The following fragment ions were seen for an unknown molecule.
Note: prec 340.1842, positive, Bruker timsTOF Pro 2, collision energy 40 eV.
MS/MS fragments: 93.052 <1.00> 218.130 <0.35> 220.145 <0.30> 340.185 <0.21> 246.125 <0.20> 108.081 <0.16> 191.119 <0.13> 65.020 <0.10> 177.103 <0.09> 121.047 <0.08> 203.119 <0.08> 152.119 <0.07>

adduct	[M+H]+
fragments	246.125 C13H16N3O2+, 108.081 C7H10N+, 93.052 C4H7F2+
formula	C17H23F2N3O2
smiles	CC(C)(C(=O)N1CC2CCCC2(c2nnc(C3CC3)o2)C1)C(F)F
